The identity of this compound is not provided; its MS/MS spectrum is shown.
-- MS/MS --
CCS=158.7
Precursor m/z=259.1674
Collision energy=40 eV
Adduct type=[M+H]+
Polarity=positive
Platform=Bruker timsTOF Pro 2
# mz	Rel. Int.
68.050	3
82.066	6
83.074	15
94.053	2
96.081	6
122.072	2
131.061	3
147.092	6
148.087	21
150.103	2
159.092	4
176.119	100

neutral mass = 258.1593
precursor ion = C13H19N6+
fragments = 176.119 C10H14N3+; 159.092 C10H11N2+; 148.087 C8H10N3+; 147.092 C9H11N2+; 96.081 C6H10N+; 83.074 C5H9N+; 82.066 C5H8N+; 68.050 C4H6N+
formula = C13H18N6
groups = tertiary amine; piperidine; pyrimidine
smiles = Cc1nc(C2CCCCN2Cc2ncccn2)n[nH]1
